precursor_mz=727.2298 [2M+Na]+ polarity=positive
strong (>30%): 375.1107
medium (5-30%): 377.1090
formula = C15H20N4O4S
precursor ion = C30H40N8NaO8S2+
instrument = Bruker timsTOF Pro 2
collision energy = 20 eV
ccs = 246.0
